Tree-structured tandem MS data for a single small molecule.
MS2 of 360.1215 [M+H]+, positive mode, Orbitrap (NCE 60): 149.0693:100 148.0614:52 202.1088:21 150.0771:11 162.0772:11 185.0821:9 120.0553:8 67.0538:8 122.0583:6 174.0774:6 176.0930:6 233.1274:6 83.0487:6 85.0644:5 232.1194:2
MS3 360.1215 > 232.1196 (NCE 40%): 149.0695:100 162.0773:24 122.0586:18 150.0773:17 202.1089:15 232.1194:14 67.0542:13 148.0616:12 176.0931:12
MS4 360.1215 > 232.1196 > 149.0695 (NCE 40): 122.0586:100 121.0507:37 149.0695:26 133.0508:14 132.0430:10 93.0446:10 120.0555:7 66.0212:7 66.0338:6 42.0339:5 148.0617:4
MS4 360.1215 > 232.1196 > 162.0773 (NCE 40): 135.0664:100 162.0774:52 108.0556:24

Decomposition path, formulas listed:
C17H19ClN5O2+ -(C6H5ClO)-> C11H14N5O+ -(C5H7O)-> C6H7N5+
C17H19ClN5O2+ -(C6H5ClO)-> C11H14N5O+ -(C4H6O)-> C7H8N5+
1. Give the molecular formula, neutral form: C17H18ClN5O2
2. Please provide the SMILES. Nc1ncnc2c1c(COc1cccc(Cl)c1)nn2C1CCOCC1
